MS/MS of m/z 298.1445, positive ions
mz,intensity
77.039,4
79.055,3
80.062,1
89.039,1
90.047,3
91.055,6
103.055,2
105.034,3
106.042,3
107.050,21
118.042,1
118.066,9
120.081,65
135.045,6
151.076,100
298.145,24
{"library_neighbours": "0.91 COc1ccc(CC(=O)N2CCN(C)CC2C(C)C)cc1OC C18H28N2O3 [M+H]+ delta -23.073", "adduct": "[M+H]+", "formula": "C18H19NO3", "precursor_ion": "C18H20NO3+", "fragments": "151.076 C9H11O2+; 135.045 C8H7O2+; 120.081 C8H10N+; 118.066 C8H8N+; 107.050 C7H7O+", "diagnostic_ions": "107.050 = hydroxybenzyl; 91.055 = benzyl/tropylium; 77.039 = phenyl", "smiles": "c1cc(CC(=O)N2CCc3ccccc32)cc(OC)c1OC", "name": "1-(2,3-dihydro-1H-indol-1-yl)-2-(3,4-dimethoxyphenyl)ethan-1-one", "instrument": "Bruker timsTOF Pro 2", "collision_energy": "20/40/60 eV combined", "ccs": "174.7"}
